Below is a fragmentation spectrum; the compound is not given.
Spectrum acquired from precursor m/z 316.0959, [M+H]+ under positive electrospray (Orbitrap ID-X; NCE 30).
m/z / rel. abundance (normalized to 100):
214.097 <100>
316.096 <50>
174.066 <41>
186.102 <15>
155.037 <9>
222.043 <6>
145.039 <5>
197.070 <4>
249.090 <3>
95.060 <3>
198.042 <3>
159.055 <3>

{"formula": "C15H14ClN5O", "smiles": "O=c1cc(N2CC(Cn3cc(Cl)cn3)C2)nc2ccccn12", "name": "2-{3-[(4-chloro-1H-pyrazol-1-yl)methyl]azetidin-1-yl}-4H-pyrido[1,2-a]pyrimidin-4-one"}
